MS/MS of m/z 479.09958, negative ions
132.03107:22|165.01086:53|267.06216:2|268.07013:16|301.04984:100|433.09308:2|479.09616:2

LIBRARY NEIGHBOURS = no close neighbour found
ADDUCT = [M+HCOO]-
CANDIDATE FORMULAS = C17H18N6O6S (+1.2 ppm), C19H20Cl2N6O2 (-2.5 ppm), C15H23N4O7PS (-2.6 ppm); 147 CHNOPSFCl formulas within 5 ppm
FORMULA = C17H18N6O6S
NAME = NBTGR
SMILES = c1(SCc2ccc([N+](=O)[O-])cc2)nc(N)nc2c1ncn2C1OC(CO)C(O)C1O
INSTRUMENT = Orbitrap ID-X
COLLISION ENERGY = stepped or merged NCE 15/20/60
